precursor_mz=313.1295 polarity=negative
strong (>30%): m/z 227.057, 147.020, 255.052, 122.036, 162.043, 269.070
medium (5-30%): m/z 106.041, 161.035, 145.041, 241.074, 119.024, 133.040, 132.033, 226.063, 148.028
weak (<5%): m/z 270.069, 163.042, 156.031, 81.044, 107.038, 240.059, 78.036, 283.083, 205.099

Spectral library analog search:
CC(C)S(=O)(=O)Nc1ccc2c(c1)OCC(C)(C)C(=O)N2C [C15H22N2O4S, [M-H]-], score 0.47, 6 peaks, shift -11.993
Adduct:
[M-H]-
Formulas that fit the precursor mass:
C14H20F2N4S (-2.9 ppm), C16H18N4O3 (-3.5 ppm), C13H19FN4O4 (-7.2 ppm), C14H23N2O4P (-8.8 ppm); 42 CHNOPSFCl formulas within 10 ppm
Assigned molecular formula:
C16H18N4O3
What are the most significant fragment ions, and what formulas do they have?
269.070 C13H9N4O3-, 255.052 C12H7N4O3-, 227.057 C11H7N4O2-, 162.043 C8H6N2O2-, 161.035 C8H5N2O2-
Proposed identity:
3-(3-methoxy-4-propoxyphenyl)-5-(5-methyl-1H-pyrazol-3-yl)-1,2,4-oxadiazole
Inferred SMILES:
CCCOc1ccc(-c2noc(-c3cc(C)[nH]n3)n2)cc1OC
MS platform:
Bruker timsTOF Pro 2
Energy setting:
40 eV
Collision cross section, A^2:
199.5
